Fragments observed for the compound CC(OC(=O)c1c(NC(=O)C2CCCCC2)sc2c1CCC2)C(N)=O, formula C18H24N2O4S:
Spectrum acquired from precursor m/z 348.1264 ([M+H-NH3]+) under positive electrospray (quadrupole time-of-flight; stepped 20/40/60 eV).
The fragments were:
STRONG (over 30%) | 83.085 [C6H11+], 166.033 [C8H8NOS+], 276.106 [C15H18NO2S+]
MEDIUM (5 to 30%) | 103.076
WEAK (up to 5%) | 104.048, 138.037 [C7H8NS+], 168.028, 278.101
CCS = 182.9
